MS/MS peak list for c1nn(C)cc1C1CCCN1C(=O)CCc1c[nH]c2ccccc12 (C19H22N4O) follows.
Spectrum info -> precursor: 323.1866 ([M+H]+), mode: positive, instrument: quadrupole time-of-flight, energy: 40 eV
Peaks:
mz: 70.065 94.066 130.066 135.092 152.120
relative abundance: 445 31 1000 307 59
